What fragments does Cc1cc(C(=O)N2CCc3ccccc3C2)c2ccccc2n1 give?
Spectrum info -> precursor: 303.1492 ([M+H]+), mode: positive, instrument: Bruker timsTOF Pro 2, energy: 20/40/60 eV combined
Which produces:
- tall (> 30 %): 144.082 303.150
- medium (5–30 %): 128.051 143.074
- short (≤ 5 %): 103.055 115.055 129.058 132.081 142.066 172.077
Ion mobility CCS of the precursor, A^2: 174.2
